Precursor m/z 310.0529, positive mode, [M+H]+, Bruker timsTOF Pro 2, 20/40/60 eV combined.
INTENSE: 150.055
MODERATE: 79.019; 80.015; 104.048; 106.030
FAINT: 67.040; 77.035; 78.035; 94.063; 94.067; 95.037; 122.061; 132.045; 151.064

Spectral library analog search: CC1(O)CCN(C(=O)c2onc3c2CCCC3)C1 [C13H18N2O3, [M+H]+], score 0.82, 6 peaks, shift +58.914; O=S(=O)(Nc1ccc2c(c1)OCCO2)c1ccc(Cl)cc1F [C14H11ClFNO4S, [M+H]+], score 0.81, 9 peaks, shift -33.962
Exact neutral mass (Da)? 309.0471
Formula: C14H12FNO4S
2D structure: O=S(=O)(Nc1ccc2c(c1)OCCO2)c1ccccc1F
So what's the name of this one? N-(2,3-dihydro-1,4-benzodioxin-6-yl)-2-fluorobenzene-1-sulfonamide
